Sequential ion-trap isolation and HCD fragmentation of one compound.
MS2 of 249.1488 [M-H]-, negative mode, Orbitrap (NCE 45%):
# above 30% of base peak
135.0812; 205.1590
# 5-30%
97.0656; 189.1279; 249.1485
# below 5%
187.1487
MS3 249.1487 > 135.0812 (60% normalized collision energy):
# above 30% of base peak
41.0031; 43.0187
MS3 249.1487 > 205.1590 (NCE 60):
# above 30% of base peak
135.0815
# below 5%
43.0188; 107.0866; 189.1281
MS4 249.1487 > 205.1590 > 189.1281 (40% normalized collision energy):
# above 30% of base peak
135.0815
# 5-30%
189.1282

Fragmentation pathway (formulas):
C15H21O3- -(C6H10O2)-> C9H11O-
C15H21O3- -(CO2)-> C14H21O- -(CH4)-> C13H17O-
1. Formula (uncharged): C15H22O3
2. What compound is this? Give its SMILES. C(=O)(O)C(=C)C1CCC2(C)CCCC(=C)C2C1O
